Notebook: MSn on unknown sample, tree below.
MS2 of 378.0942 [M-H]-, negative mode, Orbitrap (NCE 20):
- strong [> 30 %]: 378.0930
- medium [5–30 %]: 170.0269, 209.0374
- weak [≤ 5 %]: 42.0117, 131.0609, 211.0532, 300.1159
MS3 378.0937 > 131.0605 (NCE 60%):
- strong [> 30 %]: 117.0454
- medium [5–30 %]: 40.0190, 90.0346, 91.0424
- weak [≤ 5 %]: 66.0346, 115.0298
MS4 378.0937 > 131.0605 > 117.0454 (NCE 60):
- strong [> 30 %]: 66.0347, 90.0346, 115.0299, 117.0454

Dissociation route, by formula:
C17H20N3O3S2- -(C9H13NO3S2)-> C8H7N2- -(CH2)-> C7H5N2-
{"formula": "C17H21N3O3S2", "name": "N-(4-{N-[(5-propyl-3-thienyl)carbonyl]ethanehydrazonoyl}phenyl)methanesulfonamide", "smiles": "CCCc1cc(C(=O)NN=C(C)c2ccc(NS(C)(=O)=O)cc2)cs1"}
